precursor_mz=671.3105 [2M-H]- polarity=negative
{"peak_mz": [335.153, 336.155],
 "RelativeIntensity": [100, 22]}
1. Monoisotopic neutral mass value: 336.1586
2. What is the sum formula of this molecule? C19H20N4O2
3. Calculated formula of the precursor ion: C38H39N8O4-
4. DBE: 12
5. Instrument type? Bruker timsTOF Pro 2
6. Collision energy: 40 eV
7. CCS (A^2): 262.8
